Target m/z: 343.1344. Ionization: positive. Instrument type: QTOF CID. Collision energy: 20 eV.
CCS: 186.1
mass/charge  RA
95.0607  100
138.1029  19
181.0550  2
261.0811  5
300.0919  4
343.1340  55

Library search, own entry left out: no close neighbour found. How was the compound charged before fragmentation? [M+H]+. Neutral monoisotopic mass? 342.1263. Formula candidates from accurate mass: C12H20F6O4 (+1.6 ppm), C16H18N6OS (+2.5 ppm), C21H20F2S (+5.1 ppm); 72 CHNOPSFCl formulas within 10 ppm. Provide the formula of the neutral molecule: C16H18N6OS. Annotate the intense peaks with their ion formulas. 261.0811 C12H13N4OS+, 138.1029 C7H12N3+, 95.0607 C5H7N2+. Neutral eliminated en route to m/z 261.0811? C4H6N2. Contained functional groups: amide, tertiary amine, benzene ring, imidazole. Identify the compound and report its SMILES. CN(Cc1nnc(C(=O)Nc2ccccc2)s1)Cc1nccn1C.
